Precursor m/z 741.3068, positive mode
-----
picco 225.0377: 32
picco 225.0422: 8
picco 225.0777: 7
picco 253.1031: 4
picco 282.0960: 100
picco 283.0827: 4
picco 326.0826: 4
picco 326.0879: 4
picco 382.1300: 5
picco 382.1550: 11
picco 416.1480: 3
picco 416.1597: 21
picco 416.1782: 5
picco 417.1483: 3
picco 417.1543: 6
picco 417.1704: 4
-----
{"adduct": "[2M+Na]+", "formula": "C17H21N5O4", "precursor_ion": "C34H42N10NaO8+", "fragments": "326.0879 C15H12N5O4+; 282.0960 C12H13N5NaO2+; 225.0777 C12H9N4O+", "smiles": "C(C)(C)(NC(=O)OC(C)(C)C)c1noc(-c2cccc3[nH]c(=O)[nH]c23)n1", "instrument": "Bruker timsTOF Pro 2", "collision_energy": "60 eV", "ccs": "269.8"}
